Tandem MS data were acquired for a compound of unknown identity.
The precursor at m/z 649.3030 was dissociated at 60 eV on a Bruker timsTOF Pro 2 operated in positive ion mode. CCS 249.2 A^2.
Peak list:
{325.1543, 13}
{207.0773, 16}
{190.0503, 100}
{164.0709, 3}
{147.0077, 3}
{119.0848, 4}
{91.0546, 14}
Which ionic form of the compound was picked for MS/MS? [2M+H]+. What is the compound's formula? C19H20N2O3. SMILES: CC(CNC(=O)c1ccc2c(c1)C(=O)NCCO2)c1ccccc1.
